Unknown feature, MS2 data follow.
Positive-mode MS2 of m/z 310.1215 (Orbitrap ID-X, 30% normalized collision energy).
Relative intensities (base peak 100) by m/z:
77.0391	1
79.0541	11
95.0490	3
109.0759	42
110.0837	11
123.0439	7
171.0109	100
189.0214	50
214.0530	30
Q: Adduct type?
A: [M+H]+
Q: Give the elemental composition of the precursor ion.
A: C14H20N3O3S+
Q: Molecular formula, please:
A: C14H19N3O3S
Q: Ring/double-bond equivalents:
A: 7
Q: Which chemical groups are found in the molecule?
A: methoxy, sulfonamide, benzene ring, pyrazole
Q: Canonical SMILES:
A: COc1ccccc1S(=O)(=O)N(C)Cc1cnn(C)c1C
